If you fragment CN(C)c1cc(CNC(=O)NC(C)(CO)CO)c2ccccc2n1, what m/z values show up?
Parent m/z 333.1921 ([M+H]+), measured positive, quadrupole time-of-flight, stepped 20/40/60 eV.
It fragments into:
Large [over 30%]: [228.1141,333.1925]
Medium [5 to 30%]: [185.0808,186.1160,184.0639]
Small [up to 5%]: [213.0901,173.1082,157.0859,202.1347,171.0921,200.1190,246.1243,212.0824]
CCS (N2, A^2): 181.7
